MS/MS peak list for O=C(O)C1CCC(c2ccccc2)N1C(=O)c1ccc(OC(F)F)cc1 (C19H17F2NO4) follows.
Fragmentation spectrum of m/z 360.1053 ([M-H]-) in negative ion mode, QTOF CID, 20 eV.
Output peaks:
143.032  33 <C7H5F2O->
144.082  9 <C10H10N->
172.076  5 <C11H10NO->
185.042  9
188.073  4
212.053  75 <C10H8F2NO2->
238.068  3 <C12H10F2NO2->
246.050  4
264.103  3 <C17H14NO2->
288.086  27 <C16H12F2NO2->
298.106  6 <C18H14F2NO->
314.100  3 <C18H14F2NO2->
316.117  44 <C18H16F2NO2->
360.106  100 <C19H16F2NO4->
CCS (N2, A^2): 185.8
